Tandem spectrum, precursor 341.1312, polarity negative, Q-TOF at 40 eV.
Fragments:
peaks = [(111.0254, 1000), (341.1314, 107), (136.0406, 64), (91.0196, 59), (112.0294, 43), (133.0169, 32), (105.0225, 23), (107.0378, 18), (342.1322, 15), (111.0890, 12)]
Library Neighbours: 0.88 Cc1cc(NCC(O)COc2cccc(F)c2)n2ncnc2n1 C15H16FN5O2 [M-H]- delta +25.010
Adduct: [M-H]-
Neutral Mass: 342.1380
Formula: C19H19FN2O3
Fragments: 136.0406 C7H6NO2-; 133.0169 C7H3NO2-; 111.0254 C6H4FO-
Smiles: CN1C(=O)CC(CNC(=O)c2ccc(O)cc2F)C1c1ccccc1
